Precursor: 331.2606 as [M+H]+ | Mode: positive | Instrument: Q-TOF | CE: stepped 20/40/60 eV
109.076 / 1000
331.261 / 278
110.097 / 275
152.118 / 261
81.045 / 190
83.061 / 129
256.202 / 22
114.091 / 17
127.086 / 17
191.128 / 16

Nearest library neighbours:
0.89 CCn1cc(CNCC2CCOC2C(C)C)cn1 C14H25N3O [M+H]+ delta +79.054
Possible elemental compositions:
C20H33F3 (-0.3 ppm), C18H30N6 (+0.4 ppm), C15H31FN6O (-3.1 ppm), C17H35ClN4 (-5.2 ppm), C22H34O2 (-7.7 ppm); 8 CHNOPSFCl formulas within 10 ppm
Which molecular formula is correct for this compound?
C18H30N6
What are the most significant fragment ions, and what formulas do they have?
152.118 C8H14N3+; 110.097 C7H12N+; 109.076 C6H9N2+
Molecular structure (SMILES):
CCn1cc(CN(C)CC2CCCN(C)C2c2cncn2C)cn1
